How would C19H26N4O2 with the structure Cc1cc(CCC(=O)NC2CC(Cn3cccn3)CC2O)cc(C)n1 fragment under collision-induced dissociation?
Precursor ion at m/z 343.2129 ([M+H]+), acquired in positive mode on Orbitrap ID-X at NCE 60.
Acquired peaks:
m_z <- c(134.0962, 79.0539, 96.0804, 69.0444, 162.0913, 114.0911, 95.0488, 121.0884)
h <- c(1000, 454, 312, 275, 143, 92, 69, 48)
